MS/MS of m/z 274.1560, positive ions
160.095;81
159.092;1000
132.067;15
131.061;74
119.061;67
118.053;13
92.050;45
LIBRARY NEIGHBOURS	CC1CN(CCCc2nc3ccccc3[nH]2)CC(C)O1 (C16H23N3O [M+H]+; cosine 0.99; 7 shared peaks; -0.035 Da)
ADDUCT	[M+H]+
CANDIDATE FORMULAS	C13H24NO3P (-2.4 ppm), C15H19N3O2 (+3.6 ppm), C10H20ClN7 (+6.8 ppm), C10H19F4N3O (+8.4 ppm), C10H17F2N7 (-9.6 ppm); 14 CHNOPSFCl formulas within 10 ppm
FORMULA	C15H19N3O2
PRECURSOR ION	C15H20N3O2+
FRAGMENTS	159.092 C10H11N2+, 131.061 C8H7N2+, 119.061 C7H7N2+, 92.050 C6H6N+
SMILES	CCC(NC(=O)C1CCOC1)c1nc2ccccc2[nH]1
INSTRUMENT	Bruker timsTOF Pro 2
COLLISION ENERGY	40 eV
CCS	163.6
